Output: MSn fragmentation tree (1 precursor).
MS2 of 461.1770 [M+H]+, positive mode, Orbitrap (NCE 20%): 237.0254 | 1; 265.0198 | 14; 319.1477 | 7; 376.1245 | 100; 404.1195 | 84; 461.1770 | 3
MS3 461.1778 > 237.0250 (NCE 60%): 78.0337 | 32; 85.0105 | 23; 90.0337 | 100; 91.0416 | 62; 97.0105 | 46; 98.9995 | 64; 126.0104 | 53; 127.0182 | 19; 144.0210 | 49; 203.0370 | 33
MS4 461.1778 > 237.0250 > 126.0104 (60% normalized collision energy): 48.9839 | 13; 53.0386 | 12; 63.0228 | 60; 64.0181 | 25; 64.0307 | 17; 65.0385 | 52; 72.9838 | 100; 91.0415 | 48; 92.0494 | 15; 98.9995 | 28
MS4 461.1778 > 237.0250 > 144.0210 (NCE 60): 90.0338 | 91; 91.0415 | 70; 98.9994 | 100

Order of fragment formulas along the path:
C23H30ClN4O2S+ -(C12H20N2O2)-> C11H10ClN2S+ -(C5H5NS)-> C6H5ClN+
Provide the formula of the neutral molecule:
C23H29ClN4O2S
Assigned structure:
C(C1CCCC1)C(NC(=O)c1ccc(CNc2cc(Cl)cnc2C)s1)C(=O)NC1CC1
